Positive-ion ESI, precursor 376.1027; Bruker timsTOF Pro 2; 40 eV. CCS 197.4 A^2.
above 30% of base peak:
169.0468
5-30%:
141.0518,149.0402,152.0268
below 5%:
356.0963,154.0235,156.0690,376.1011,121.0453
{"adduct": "[M+H]+", "formula": "C19H16ClF2N3O", "rdbe": "12", "groups": "amide, benzene ring, pyrazole, aryl chloride", "smiles": "c1cc(Cl)ccc1-n1ncc(NC(=O)c2ccc(C(C)(F)F)cc2)c1C", "name": "N-[1-(4-chlorophenyl)-5-methyl-1H-pyrazol-4-yl]-4-(1,1-difluoroethyl)benzamide"}
